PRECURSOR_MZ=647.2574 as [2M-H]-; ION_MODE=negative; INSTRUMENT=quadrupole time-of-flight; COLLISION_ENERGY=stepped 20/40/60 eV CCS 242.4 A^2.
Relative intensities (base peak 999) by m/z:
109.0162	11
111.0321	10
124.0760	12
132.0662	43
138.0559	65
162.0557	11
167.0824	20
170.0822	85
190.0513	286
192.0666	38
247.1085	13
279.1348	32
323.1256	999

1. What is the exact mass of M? 324.1321
2. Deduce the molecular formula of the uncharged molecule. C15H20N2O6
3. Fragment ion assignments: 323.1256 C15H19N2O6-, 279.1348 C14H19N2O4-, 192.0666 C10H10NO3-, 190.0513 C10H8NO3-, 170.0822 C8H12NO3-, 138.0559 C7H8NO2-, 132.0662 C5H10NO3-
4. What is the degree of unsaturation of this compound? 7
5. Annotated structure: COCCN(CC(=O)O)C(=O)C1CC(=O)N(Cc2ccco2)C1
